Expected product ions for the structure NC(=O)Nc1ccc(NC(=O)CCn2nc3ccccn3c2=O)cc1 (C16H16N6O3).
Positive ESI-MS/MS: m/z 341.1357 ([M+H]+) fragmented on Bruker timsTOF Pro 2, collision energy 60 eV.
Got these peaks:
mzs: [78.0341,90.0346,92.0505,93.0455,94.0528,107.0612,108.0571,120.0329,135.0563,136.0514,148.0522,171.0559]
intensities: [133,28,27,213,121,49,25,22,35,1000,61,102]
ann: [null,"C6H4N+","C6H6N+",null,null,"C6H7N2+","C5H6N3+",null,"C7H7N2O+","C6H6N3O+","C7H6N3O+","C10H7N2O+"]
CCS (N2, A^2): 185.5
